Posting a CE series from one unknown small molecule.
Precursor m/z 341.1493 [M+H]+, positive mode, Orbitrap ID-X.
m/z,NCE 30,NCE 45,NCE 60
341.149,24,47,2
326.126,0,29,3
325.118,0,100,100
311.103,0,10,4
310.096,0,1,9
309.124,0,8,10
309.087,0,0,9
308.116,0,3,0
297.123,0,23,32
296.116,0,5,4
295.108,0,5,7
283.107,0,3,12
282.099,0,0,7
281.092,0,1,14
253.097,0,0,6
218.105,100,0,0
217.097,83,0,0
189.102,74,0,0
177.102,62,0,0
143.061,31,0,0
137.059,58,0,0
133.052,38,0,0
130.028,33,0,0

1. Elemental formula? C19H20N2O4
2. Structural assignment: COc1cc(N)c(-c2ccc3cc(OC)c(OC)cc3n2)cc1OC
